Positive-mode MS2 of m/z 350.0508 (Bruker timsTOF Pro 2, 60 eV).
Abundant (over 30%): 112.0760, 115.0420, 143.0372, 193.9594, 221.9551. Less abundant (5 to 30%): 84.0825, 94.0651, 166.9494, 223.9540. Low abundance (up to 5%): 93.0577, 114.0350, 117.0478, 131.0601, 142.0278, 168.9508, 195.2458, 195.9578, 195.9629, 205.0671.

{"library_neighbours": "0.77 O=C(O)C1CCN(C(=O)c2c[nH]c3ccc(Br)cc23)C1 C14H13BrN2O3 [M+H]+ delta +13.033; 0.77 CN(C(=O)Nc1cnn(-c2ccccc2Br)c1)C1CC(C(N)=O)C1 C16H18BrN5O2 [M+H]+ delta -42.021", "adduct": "[M+H]+", "formula": "C15H16BrN3O2", "fragments": "221.9551 C9H5BrNO+; 193.9594 C8H5BrN+; 143.0372 C9H5NO+; 115.0420 C8H5N+; 112.0760 C6H10NO+", "smiles": "NC(=O)C1CCN(C(=O)c2c[nH]c3ccc(Br)cc23)CC1"}
